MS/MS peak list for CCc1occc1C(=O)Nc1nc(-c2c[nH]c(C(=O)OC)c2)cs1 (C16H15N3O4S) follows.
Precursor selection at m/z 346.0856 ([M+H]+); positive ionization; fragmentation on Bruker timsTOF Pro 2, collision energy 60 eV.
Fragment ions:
Peak m/z|Int.|annotation
80.027|105|
95.050|89|C6H7O+
108.022|266|
123.045|1000|C7H7O2+
